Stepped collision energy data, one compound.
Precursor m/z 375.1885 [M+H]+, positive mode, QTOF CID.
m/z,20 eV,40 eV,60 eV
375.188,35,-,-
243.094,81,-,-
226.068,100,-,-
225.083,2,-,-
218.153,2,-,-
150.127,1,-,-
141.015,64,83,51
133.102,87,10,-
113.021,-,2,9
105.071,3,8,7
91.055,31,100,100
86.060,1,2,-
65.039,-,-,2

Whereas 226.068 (C11H10F2NO2+) is the most intense fragment under gentle conditions, 91.055 (C7H7+) prevails under harsh ones.
1. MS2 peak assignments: 243.094 C11H13F2N2O2+; 226.068 C11H10F2NO2+; 141.015 C7H3F2O+; 91.055 C7H7+
2. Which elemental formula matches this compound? C21H24F2N2O2
3. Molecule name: 4-[(2,4-difluorophenyl)formamido]-N-(2-methyl-1-phenylpropyl)butanamide
4. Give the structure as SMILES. CC(C)C(NC(=O)CCCNC(=O)c1ccc(F)cc1F)c1ccccc1
